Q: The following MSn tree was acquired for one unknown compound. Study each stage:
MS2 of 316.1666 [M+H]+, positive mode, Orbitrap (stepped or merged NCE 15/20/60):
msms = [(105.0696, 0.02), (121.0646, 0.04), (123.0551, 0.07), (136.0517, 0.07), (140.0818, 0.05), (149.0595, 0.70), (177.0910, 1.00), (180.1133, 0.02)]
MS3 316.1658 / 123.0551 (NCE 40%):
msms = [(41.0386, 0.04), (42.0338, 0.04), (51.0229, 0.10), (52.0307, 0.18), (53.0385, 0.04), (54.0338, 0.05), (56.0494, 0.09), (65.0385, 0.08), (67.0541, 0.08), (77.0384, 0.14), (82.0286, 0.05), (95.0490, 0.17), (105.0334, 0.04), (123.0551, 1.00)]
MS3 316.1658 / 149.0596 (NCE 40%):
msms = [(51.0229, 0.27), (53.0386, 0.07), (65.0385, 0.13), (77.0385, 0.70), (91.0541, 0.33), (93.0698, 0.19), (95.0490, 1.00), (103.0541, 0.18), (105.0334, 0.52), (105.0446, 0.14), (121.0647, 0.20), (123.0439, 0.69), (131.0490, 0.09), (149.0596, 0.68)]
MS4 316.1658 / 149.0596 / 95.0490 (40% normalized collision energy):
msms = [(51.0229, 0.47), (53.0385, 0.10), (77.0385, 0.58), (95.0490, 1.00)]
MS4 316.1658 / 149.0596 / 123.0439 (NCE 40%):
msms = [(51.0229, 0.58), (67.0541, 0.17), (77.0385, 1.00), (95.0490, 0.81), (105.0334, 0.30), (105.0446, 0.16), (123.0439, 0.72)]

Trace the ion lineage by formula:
C17H22N3O3+, minus C11H15NO2 gives C6H7N2O+
C17H22N3O3+, minus C8H13N3O gives C9H9O2+, minus C3H2O gives C6H7O+
C17H22N3O3+, minus C8H13N3O gives C9H9O2+, minus C2H2 gives C7H7O2+
FORMULA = C17H21N3O3
SMILES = c1(C(=O)NC(CC)c2ccc3c(c2)OCCO3)cnn(C)c1C
